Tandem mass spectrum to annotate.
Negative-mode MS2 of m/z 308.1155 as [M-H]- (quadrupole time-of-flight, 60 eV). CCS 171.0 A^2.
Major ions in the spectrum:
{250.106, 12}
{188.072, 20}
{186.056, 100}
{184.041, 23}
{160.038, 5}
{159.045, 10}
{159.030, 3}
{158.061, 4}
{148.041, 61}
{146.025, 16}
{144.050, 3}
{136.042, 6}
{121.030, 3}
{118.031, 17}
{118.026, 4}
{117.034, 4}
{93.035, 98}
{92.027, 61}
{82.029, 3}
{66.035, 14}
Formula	C15H19NO6
Smiles	COC1CN(C(=O)c2cccc(OCC(=O)O)c2)CC1OC
Name	2-{3-[(3R,4S)-3,4-dimethoxypyrrolidine-1-carbonyl]phenoxy}acetic acid
